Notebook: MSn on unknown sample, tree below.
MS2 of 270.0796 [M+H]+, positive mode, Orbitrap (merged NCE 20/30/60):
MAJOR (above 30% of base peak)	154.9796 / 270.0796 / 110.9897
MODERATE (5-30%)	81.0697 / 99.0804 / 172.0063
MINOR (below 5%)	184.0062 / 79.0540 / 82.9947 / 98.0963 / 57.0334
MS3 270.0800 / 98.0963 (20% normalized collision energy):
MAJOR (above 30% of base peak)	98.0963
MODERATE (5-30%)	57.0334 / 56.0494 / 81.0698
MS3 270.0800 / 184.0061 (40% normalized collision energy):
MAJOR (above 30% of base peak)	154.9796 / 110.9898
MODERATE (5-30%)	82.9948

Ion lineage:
C12H16NO4S+, minus C6H4O4S gives C6H12N+
C12H16NO4S+, minus C5H10O gives C7H6NO3S+
Q: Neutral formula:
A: C12H15NO4S
Q: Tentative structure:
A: O=C(O)c1ccc(C(=O)NCC2CCCOC2)s1
